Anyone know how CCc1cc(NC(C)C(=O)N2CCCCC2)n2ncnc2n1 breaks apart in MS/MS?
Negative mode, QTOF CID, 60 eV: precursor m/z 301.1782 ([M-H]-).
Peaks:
large, >30%: 147.0664,161.0840
medium, 5-30%: 106.0422,119.0600,120.0575,132.0330,145.0508,146.0596,146.0718,188.0933
small, <5%: 121.0522,162.0785
